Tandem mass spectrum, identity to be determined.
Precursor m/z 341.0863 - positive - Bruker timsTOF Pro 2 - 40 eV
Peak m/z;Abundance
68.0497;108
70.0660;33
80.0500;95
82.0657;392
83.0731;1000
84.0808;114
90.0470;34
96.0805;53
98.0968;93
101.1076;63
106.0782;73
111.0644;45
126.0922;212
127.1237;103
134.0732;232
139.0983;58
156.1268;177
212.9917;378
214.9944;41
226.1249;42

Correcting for [M+H]+, the parent compound comes out at 341.0863 - 1.0073 = 340.0790 Da.
Elemental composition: C15H21BrN2O2, +1.1 ppm, RDBE 6.
Main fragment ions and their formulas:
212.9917 C9H10BrO+, loss of C6H12N2O
156.1268 C8H16N2O+, loss of C7H6BrO
134.0732 C9H10O+, loss of C6H12BrN2O
127.1237 C7H15N2+, loss of C8H7BrO2
126.0922 C7H12NO+, loss of C8H10BrNO
84.0808 C5H10N+, loss of C10H12BrNO2
83.0731 C5H9N+, loss of C10H13BrNO2
82.0657 C5H8N+, loss of C10H14BrNO2
68.0497 C4H6N+, loss of C11H16BrNO2
Likely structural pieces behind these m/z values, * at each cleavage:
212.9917 *C(C)Oc1ccc(C)cc1Br
156.1268 *C(C)C(=O)N1CCC(CN)C1
134.0732 *c1cc(C)ccc1OC(*)C
126.0922 *C1CCN(C(=O)C(*)C)C1
Assigned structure Cc1ccc(OC(C)C(=O)N2CCC(CN)C2)c(Br)c1; molecular formula C15H21BrN2O2.
